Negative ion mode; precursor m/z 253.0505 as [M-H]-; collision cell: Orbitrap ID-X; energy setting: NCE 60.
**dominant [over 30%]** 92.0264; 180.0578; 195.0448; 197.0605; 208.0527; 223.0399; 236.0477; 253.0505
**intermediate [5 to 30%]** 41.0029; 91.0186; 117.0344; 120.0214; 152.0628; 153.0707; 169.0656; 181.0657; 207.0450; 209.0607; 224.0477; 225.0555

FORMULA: C15H10O4
NP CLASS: Shikimates and Phenylpropanoids > Flavonoids > Flavonols
SMILES: Oc1c(-c2ccccc2)oc2cc(O)ccc2c1=O
NAME: 3,7-dihydroxyflavone
